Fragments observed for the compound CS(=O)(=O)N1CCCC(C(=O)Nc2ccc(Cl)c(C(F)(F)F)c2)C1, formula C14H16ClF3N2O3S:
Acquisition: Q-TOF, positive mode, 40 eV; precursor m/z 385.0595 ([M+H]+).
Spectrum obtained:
    Peak m/z       Height        label
      83.073           58       C5H9N+
      84.081          456      C5H10N+
     108.012          151    C2H6NO2S+
     162.059          999   C6H12NO2S+
CCS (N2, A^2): 181.8
